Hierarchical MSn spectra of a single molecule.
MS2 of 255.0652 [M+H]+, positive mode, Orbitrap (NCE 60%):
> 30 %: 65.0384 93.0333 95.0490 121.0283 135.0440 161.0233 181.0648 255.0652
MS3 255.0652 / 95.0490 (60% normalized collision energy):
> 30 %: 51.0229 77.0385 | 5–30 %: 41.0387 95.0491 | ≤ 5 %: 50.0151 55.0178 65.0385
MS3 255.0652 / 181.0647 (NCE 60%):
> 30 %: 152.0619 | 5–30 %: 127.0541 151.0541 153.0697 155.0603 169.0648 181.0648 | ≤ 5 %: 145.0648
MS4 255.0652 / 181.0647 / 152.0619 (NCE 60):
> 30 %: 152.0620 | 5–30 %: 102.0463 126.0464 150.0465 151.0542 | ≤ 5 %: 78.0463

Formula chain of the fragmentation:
C15H11O4+, minus C9H4O3 gives C6H7O+
Identify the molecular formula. C15H10O4
Top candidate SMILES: c12ccccc1oc(-c1ccc(O)c(O)c1)cc2=O
Substance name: 3',4'-Dihydroxyflavone
